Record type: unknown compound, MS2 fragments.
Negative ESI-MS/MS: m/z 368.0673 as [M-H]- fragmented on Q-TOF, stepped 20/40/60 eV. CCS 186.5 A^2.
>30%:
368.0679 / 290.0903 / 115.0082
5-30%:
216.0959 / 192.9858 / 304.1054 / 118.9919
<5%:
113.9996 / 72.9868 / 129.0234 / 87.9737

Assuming [M-H]-, what neutral mass results? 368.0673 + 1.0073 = 369.0746 Da.
formula_candidates=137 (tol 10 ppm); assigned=C11H17F2N5O3S2; error=+1.3 ppm; rdbe=5
Fragment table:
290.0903 C10H14F2N5OS-, loss of CH2O2S
192.9858 C3H5N4O2S2-, loss of C8H11F2NO
115.0082 C2H3N4S-, loss of C9H13F2NO3S
Structural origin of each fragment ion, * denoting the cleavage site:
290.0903 *Nc1nnc(NC(=O)C2CCN(CC(F)F)CC2)s1
192.9858 *Nc1nnc(NS(C)(=O)=O)s1
115.0082 *Nc1nnc(N*)s1
Best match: CS(=O)(=O)Nc1nnc(NC(=O)C2CCN(CC(F)F)CC2)s1 [C11H17F2N5O3S2]
